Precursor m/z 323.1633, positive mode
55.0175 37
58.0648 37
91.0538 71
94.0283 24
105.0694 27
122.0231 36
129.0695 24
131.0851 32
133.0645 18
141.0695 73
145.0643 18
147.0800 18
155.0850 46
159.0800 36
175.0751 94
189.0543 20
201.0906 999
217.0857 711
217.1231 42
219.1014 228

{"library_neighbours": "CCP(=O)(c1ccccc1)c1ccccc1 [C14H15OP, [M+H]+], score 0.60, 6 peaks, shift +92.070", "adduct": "[M+H]+", "formula": "C21H22O3", "fragments": "219.1014 C13H15O3+, 217.0857 C13H13O3+, 201.0906 C13H13O2+", "smiles": "O=C1CCCC2=C1C(CCc1ccccc1)C1=C(CCCC1=O)O2", "instrument": "Orbitrap ID-X", "collision_energy": "NCE 60"}
